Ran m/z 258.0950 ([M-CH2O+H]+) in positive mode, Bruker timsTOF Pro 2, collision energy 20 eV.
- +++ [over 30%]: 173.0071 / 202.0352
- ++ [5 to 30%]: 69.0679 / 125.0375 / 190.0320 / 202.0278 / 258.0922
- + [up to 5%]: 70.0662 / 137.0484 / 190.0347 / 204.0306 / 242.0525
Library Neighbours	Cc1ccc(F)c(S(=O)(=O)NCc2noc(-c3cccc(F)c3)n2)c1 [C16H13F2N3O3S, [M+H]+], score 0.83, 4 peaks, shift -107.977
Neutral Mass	287.0991
Formula	C13H18FNO3S
Smiles	Cc1ccc(S(=O)(=O)NCCC2CCCO2)c(F)c1
